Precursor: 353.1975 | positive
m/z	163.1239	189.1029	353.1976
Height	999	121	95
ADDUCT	[M+H]+
FORMULA	C20H24N4O2
PRECURSOR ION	C20H25N4O2+
SMILES	Cc1cccc(C2CCCN2C(=O)NCCc2cccc(C(N)=O)c2)n1
INSTRUMENT	Bruker timsTOF Pro 2
COLLISION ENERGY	20 eV
CCS	175.8
